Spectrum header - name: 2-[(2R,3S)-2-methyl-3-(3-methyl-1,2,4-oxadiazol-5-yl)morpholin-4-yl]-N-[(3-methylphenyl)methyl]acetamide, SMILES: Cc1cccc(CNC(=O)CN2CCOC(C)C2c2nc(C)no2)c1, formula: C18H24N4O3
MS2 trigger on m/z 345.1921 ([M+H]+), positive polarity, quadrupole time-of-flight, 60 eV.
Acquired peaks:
84.045 : 0.11 [C4H6NO+], 99.069 : 0.08, 105.071 : 0.11 [C8H9+],
112.076 : 1.00 [C6H10NO+]
CCS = 184.1
